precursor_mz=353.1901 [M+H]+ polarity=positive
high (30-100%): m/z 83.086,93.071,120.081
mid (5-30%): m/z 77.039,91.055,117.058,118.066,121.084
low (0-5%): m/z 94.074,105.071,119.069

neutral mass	352.1821
candidate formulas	C18H28N2O3S (+2.2 ppm), C20H29ClO3 (+6.5 ppm), C17H27F3O4 (-9.4 ppm); 46 CHNOPSFCl formulas within 10 ppm
formula	C18H28N2O3S
diagnostic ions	91.055 = benzyl/tropylium, 77.039 = phenyl
smiles	c1(CNC(=O)C2CCCCC2)ccccc1CS(=O)(=O)NC(C)C
instrument	Bruker timsTOF Pro 2
collision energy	60 eV
ccs	184.5
